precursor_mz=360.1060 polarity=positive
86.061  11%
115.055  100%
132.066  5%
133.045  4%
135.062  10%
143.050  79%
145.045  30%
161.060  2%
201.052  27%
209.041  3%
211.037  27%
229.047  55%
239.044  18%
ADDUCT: [M+H]+
NEUTRAL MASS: 359.0981
FORMULA: C16H16F3NO5
FRAGMENTS: 229.047 C11H8F3O2+; 211.037 C11H6F3O+; 201.052 C10H8F3O+
SMILES: O=C(O)C1COCCN1C(=O)C1CC1c1ccccc1OC(F)(F)F
INSTRUMENT: Bruker timsTOF Pro 2
COLLISION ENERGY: 40 eV
CCS: 173.1
